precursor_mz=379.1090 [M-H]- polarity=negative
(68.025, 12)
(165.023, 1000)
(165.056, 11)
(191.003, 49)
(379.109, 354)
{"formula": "C17H16N8OS", "smiles": "O=C(NCc1ccccc1Cn1cncn1)Nc1cn[nH]c1-c1nccs1", "instrument": "Orbitrap ID-X", "collision_energy": "20% (normalized)"}
